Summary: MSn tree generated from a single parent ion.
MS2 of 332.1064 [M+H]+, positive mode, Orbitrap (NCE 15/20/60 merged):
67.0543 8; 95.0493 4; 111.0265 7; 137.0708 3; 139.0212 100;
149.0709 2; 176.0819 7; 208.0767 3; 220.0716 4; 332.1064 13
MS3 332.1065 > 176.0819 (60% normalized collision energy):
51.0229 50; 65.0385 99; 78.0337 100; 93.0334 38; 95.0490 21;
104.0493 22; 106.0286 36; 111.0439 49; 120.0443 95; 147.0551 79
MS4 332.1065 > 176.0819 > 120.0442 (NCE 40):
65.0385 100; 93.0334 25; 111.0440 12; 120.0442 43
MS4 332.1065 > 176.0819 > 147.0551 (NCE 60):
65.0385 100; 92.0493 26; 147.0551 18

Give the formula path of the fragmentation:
C16H18N3O3S+ -(C7H8O2S)-> C9H10N3O+ -(C2H4N2)-> C7H6NO+
C16H18N3O3S+ -(C7H8O2S)-> C9H10N3O+ -(CH3N)-> C8H7N2O+
Q: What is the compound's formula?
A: C16H17N3O3S
Q: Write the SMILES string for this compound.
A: Cc1cc(C)c(C(=O)N2CC3CC2C3c2ocnc2C(N)=O)s1
